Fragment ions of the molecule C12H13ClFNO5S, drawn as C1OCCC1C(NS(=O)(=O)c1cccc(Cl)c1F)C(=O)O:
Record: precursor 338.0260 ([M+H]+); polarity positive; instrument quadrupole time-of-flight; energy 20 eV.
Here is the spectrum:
Big peaks, above 30% of base peak: 101.0601 [C5H9O2+] / 221.9790 [C7H6ClFNO2S+] / 262.0098 [C10H10ClFNO2S+] / 292.0202 [C11H12ClFNO3S+]. Mid-size peaks, 5-30%: 71.0488 [C4H7O+] / 83.0490 [C5H7O+] / 192.9527 [C6H3ClFO2S+]. Small peaks, below 5%: 87.0447 [C4H7O2+].
Collision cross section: 174.9
